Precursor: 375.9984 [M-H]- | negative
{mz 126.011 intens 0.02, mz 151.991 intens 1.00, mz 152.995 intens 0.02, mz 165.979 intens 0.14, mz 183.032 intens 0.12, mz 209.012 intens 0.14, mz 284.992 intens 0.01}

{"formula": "C16H12ClN3O2S2", "fragments": "209.012 C9H6ClN2O2-, 183.032 C8H8ClN2O-, 165.979 C7H4NS2-, 151.991 C7H3ClNO-", "rdbe": "12", "smiles": "CNC(=O)c1ccc(Cl)c(NC(=O)c2csc(-c3cccs3)n2)c1", "instrument": "Bruker timsTOF Pro 2", "collision_energy": "40 eV", "ccs": "192.4"}
